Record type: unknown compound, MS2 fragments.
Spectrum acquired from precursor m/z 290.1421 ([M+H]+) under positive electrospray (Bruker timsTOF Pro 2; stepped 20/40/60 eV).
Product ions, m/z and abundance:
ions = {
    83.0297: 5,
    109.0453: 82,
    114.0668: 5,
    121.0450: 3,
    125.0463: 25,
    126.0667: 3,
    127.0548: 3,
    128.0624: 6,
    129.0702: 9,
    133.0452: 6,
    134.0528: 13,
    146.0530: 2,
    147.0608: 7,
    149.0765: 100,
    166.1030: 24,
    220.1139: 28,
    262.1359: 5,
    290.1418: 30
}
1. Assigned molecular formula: C14H16FN5O
2. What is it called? 1-[2-(3-fluorophenyl)pyrrolidin-1-yl]-3-(2H-1,2,3,4-tetrazol-5-yl)propan-1-one
3. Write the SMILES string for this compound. O=C(CCc1nn[nH]n1)N1CCCC1c1cccc(F)c1
